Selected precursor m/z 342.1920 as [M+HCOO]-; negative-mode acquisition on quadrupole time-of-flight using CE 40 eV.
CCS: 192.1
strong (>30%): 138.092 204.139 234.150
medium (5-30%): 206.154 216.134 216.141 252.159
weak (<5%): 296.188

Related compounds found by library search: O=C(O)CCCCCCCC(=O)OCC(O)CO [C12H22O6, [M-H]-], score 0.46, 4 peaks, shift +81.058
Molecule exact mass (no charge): 297.1940
Which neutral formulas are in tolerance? C16H27NO4 (-0.7 ppm), C11H28ClN5O2 (+2.2 ppm), C17H23N5 (-5.2 ppm), C14H24FN5O (-9.1 ppm); 12 CHNOPSFCl formulas within 10 ppm
Based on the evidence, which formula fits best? C16H27NO4
Fragmentation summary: 252.159 C14H22NO3-, 234.150 C14H20NO2-, 206.154 C13H20NO-, 204.139 C13H18NO-, 138.092 C8H12NO-
Proposed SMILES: O=C(NCC1(OCCO)CCOCC1)C(C1CC1)C1CC1
